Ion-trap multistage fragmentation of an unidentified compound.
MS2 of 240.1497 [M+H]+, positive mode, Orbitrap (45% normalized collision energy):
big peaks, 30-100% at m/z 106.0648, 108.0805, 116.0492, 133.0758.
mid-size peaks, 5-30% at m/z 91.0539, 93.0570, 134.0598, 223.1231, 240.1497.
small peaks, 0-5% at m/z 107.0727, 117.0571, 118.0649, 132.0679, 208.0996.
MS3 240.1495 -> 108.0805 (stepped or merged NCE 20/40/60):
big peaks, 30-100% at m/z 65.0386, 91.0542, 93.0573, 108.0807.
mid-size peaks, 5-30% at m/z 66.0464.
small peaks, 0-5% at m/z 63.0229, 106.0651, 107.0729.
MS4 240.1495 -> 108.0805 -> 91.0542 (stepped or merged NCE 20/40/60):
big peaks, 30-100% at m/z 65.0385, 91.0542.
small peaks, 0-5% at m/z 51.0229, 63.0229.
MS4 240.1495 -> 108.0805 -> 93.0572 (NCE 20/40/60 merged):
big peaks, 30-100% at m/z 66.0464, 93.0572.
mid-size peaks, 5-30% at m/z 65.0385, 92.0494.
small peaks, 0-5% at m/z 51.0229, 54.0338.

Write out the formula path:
C15H18N3+ -(C8H8N2)-> C7H10N+ -(H3N)-> C7H7+
C15H18N3+ -(C8H8N2)-> C7H10N+ -(CH3)-> C6H7N+
{"formula": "C15H17N3", "class": "Toluenes", "name": "1,3-Di-o-tolylguanidine", "smiles": "Cc1ccccc1N=C(N)Nc1ccccc1C"}
